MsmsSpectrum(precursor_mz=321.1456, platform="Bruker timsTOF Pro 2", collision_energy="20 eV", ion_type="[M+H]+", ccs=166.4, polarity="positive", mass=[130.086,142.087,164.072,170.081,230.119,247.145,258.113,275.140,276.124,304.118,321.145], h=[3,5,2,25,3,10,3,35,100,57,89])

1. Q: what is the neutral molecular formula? C16H20N2O5
2. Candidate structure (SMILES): O(CC(=O)N1CCC(C)(C(=O)O)C1)c1ccc(CC(N)=O)cc1
